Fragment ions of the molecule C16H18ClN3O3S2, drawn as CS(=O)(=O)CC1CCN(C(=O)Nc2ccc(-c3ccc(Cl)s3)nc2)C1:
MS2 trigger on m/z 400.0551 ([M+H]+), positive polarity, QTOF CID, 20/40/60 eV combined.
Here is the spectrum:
'158.0483' '5'; '164.0750' '10'; '201.0126' '4'; '202.0205' '19'; '236.9893' '100'; '400.0552' '44'
CCS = 195.7
